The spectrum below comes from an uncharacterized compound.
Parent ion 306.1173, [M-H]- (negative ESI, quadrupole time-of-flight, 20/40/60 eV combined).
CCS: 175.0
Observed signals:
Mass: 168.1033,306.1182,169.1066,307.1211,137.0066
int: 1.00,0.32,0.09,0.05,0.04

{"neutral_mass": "307.1242", "precursor_ion": "C16H20NO3S-", "fragments": "168.1033 C9H14NO2-, 137.0066 C7H5OS-", "formula": "C16H21NO3S", "rdbe": "7", "groups": "carboxylic acid, amide, pyrrolidine, thiophene", "name": "1-[3-(thiophen-3-yl)propanoyl]-octahydro-1H-indole-2-carboxylic acid", "smiles": "C1CCC2CC(C(=O)O)N(C(=O)CCc3ccsc3)C2C1"}
